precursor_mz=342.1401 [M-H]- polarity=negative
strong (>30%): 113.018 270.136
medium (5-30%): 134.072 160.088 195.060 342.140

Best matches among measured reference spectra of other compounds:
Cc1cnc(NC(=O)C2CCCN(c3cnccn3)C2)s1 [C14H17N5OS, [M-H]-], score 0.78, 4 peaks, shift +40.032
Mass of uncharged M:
343.1467
Composition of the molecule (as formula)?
C17H21N5OS
Output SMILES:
Cc1csc(NC(=O)C2CCCN(c3cc4c(nn3)CCC4)C2)n1
Which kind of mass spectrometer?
Orbitrap ID-X
Which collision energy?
NCE 45%
